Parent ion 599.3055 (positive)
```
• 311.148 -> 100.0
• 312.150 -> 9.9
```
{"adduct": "[2M+Na]+", "formula": "C15H20N4O2", "precursor_ion": "C30H40N8NaO4+", "fragments": "311.148 C15H20N4NaO2+", "instrument": "Bruker timsTOF Pro 2", "collision_energy": "20 eV", "ccs": "230.2"}
